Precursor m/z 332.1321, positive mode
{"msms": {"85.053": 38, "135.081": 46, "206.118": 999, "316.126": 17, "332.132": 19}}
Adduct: [M+H]+
Formula: C18H21NO3S
Rdbe: 9
Smiles: Cc1ccc(C)c(OCC(=O)NCCS(=O)c2ccccc2)c1
Instrument: Bruker timsTOF Pro 2
Collision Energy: 20 eV
Ccs: 181.6
